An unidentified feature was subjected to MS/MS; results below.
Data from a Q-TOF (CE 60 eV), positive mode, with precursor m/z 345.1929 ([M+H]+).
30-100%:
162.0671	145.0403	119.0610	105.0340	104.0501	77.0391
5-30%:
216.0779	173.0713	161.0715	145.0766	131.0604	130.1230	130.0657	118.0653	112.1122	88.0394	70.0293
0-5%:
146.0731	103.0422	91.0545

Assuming [M+H]+, what neutral mass results? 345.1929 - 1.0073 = 344.1856 Da.
10 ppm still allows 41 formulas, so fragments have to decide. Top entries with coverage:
C11H24N10OS +0.3 ppm, 79%
C18H24N4O3 +2.3 ppm, 98%
C12H25N8O2P +5.3 ppm, 79%
C11H21FN10O2 +6.8 ppm, 79%
C13H22F2N8O -8.3 ppm, 83%
Best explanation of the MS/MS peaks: C18H24N4O3 (+2.3 ppm, RDBE 9).
Fragment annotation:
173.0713 C10H9N2O+, loss of C8H16N2O2
145.0403 C8H5N2O+, loss of C10H20N2O2
130.1230 C7H16NO+, loss of C11H9N3O2
119.0610 C7H7N2+, loss of C11H18N2O3
118.0653 C8H8N+, loss of C10H17N3O3
104.0501 C7H6N+, loss of C11H19N3O3
77.0391 C6H5+, loss of C12H20N4O3; phenyl
With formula C18H24N4O3, the structure that explains the spectrum is CCC1(C)CN(C(=O)NCCc2nnc(-c3ccccc3)o2)CCO1.
